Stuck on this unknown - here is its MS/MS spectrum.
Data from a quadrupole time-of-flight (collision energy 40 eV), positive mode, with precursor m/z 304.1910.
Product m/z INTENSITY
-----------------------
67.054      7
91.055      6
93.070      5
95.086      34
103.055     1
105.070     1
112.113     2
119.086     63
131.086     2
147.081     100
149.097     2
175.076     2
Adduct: [M+H]+
Formula: C18H25NO3
Name: 5,6-dimethyl-N-[(1r,4r)-4-(hydroxymethyl)cyclohexyl]-2,3-dihydro-1-benzofuran-2-carboxamide
Smiles: Cc1cc2c(cc1C)OC(C(=O)NC1CCC(CO)CC1)C2
